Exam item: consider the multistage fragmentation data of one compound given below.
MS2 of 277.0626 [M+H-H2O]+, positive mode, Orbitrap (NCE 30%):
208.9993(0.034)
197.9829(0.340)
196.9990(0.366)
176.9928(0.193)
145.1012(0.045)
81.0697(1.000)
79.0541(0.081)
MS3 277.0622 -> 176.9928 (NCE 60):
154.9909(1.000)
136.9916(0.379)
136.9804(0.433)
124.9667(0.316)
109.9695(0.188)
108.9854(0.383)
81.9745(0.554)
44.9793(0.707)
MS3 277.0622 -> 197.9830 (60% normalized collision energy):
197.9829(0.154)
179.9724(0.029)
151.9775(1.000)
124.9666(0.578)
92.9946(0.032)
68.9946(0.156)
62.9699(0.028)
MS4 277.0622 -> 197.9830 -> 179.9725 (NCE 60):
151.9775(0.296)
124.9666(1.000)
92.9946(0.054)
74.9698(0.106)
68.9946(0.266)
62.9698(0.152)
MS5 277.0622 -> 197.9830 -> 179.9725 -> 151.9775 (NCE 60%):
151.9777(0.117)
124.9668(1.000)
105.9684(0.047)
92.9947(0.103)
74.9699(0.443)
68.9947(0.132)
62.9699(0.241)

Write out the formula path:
C11H12F3N2OS+ -(C6H9F)-> C5H3F2N2OS+
What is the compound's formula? C11H13F3N2O2S. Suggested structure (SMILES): O=C(NCC1(O)CCCC1)c1ncsc1C(F)(F)F.
